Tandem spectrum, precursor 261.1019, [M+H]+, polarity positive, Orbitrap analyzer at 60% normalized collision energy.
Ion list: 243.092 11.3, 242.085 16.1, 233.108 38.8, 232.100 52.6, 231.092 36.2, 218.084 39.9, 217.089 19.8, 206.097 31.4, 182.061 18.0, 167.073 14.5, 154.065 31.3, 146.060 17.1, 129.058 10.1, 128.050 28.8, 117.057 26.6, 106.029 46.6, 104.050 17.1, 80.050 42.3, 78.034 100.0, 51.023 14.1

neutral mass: 260.0950
formula: C17H12N2O
class: Quinolines and derivatives
groups: ketone; benzene ring; pyridine
smiles: O=C(C=Cc1ccc2ccccc2n1)c1ccncc1
